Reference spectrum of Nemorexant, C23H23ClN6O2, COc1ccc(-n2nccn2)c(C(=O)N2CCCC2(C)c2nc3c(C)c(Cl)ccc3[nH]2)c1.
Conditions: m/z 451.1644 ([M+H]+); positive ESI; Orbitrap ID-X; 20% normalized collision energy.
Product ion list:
dominant, 30-100%	202.0610 [C10H8N3O2+] / 451.1640 [C23H24ClN6O2+]
intermediate, 5-30%	84.0806 [C5H10N+] / 233.0840 [C13H14ClN2+]
